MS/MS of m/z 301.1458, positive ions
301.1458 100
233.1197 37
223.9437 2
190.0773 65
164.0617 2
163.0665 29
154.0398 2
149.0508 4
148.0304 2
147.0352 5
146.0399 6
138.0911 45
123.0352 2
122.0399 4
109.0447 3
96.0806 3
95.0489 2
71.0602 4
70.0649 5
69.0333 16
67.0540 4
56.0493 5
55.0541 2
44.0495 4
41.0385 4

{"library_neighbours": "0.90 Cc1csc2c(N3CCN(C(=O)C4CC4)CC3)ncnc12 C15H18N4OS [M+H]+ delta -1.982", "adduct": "[M+H]+", "formula": "C16H17FN4O", "smiles": "N1(C(=O)C2CC2)CCN(c2ncnc3ccc(F)cc23)CC1", "instrument": "Orbitrap ID-X, MSn scans merged into one pseudo-MS2", "collision_energy": "stepped or merged NCE 20/40/45/60"}
